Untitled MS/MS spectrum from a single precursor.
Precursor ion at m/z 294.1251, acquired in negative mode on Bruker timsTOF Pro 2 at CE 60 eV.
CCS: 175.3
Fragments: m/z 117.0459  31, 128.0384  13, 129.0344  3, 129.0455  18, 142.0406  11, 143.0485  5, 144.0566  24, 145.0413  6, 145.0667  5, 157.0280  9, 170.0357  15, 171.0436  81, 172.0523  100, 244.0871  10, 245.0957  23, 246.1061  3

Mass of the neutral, [M-H]- basis: 294.1251 + 1.0073 = 295.1324 Da
Accurate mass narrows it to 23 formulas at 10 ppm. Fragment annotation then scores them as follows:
C17H17N3O2 +1.0 ppm, 97%
C10H17N9S -1.3 ppm, 90%
C14H18FN3O3 -2.9 ppm, 93%
Going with C17H17N3O2 here - most fragments fit it, +1.0 ppm off, RDBE 11.
Product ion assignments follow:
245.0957 C16H11N3-, loss of CH5O2
172.0523 C9H6N3O-, loss of C8H10O
144.0566 C8H6N3-, loss of C9H10O2
129.0455 C8H5N2-, loss of C9H11NO2
117.0459 C7H5N2-, loss of C10H11NO2
Identified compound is 3-(methoxymethyl)-N-(4-methyl-1H-indazol-7-yl)benzamide; C17H17N3O2; COCc1cccc(C(=O)Nc2ccc(C)c3cn[nH]c23)c1
Be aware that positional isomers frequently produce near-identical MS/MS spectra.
